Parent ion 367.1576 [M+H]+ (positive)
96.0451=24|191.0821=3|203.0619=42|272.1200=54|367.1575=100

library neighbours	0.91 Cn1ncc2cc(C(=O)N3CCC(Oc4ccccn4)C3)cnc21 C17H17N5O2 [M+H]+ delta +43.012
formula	C20H19FN4O2
fragments	272.1200 C15H15FN3O+, 203.0619 C11H8FN2O+, 191.0821 C10H11N2O2+
groups	amide; benzene ring; pyridine; pyrrolidine; pyrazole; aryl fluoride
smiles	c1(-n2ncc(C(=O)N3CCC(Oc4cccnc4)C3)c2C)ccc(F)cc1
name	3-({1-[1-(4-fluorophenyl)-5-methyl-1H-pyrazole-4-carbonyl]pyrrolidin-3-yl}oxy)pyridine
instrument	Bruker timsTOF Pro 2
collision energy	20 eV
ccs	194.3
